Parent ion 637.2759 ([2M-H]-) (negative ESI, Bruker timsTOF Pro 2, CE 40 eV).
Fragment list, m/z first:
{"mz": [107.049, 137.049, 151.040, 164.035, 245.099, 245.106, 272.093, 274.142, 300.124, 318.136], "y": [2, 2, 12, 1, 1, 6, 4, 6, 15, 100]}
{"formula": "C17H21NO5", "precursor_ion": "C34H41N2O10-", "smiles": "CCOc1ccc(NC(=O)C2CC=CCC2C(=O)O)cc1CO"}
